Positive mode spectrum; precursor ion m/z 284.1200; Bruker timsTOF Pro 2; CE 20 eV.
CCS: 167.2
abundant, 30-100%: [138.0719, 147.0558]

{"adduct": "[M+H]+", "formula": "C16H14FN3O", "fragments": "147.0558 C8H7N2O+; 138.0719 C8H9FN+", "smiles": "Cc1ccc(NCc2nnc(-c3ccccc3)o2)cc1F"}
